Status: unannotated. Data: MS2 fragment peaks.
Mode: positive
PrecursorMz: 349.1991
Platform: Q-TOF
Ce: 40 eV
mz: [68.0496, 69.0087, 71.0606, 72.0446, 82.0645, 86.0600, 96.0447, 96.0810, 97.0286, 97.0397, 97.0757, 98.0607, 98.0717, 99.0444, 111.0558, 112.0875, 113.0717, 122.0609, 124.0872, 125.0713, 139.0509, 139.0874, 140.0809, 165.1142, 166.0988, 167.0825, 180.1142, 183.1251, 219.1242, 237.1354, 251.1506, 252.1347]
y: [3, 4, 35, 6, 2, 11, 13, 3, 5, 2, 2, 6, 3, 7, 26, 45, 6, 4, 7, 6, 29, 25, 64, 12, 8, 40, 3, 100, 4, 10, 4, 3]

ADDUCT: [M+H]+
FORMULA: C16H24N6O3
SMILES: CCc1n[nH]c(C2CN(C(=O)CCCc3nc(CC)no3)CCO2)n1
